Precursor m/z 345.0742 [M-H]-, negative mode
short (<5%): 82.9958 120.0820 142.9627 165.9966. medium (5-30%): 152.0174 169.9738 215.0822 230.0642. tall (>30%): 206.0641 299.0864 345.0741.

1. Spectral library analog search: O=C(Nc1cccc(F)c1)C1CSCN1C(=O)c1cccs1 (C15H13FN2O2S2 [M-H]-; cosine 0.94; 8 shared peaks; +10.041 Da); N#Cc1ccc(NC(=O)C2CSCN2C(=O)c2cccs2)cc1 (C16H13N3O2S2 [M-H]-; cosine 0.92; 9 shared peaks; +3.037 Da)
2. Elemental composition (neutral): C17H18N2O2S2
3. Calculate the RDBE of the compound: 10
4. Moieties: amide; thioether; benzene ring; thiophene
5. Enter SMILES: c1csc(C(=O)N2CSCC2C(=O)Nc2ccc(C)cc2C)c1
6. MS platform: Bruker timsTOF Pro 2
7. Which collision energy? 20 eV
8. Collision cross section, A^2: 182.4
